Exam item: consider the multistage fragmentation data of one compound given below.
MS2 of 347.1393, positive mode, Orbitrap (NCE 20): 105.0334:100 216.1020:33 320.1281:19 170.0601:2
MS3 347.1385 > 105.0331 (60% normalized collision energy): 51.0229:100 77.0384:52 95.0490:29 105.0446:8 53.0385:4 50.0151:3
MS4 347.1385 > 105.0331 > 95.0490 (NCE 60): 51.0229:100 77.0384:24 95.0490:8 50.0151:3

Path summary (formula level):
C21H19N2O3+ -(C14H14N2O2)-> C7H5O+
{"adduct": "[M+H]+", "formula": "C21H18N2O3", "smiles": "CCOC(=O)CC1(C#N)c2ccccc2C=CN1C(=O)c1ccccc1"}
